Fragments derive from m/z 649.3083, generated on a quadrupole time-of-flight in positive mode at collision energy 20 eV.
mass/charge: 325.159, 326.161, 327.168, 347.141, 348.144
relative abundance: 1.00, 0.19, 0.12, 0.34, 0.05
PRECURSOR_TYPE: [2M+H]+
Exact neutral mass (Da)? 324.1508
Anyone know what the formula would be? C16H24N2O3S
